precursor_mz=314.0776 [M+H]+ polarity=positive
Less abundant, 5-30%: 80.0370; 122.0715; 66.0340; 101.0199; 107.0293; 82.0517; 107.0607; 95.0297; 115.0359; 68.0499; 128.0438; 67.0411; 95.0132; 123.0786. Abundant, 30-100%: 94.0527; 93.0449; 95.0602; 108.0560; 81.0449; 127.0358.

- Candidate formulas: C13H13F2N3O2S (+2.1 ppm), C16H12FN3OS (+5.8 ppm), C13H8FN7O2 (-6.5 ppm); 58 CHNOPSFCl formulas within 10 ppm
- Give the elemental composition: C13H13F2N3O2S
- Identify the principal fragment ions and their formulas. 95.0602 C5H7N2+; 94.0527 C5H6N2+; 93.0449 C5H5N2+
- Degrees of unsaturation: 8
- What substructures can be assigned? sulfonamide, benzene ring, aryl fluoride
- What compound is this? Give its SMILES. Cc1cc(F)c(S(=O)(=O)N(C)Cc2cnccn2)cc1F
- Instrument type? Bruker timsTOF Pro 2
- Energy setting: 60 eV
- Collision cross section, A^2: 164.2
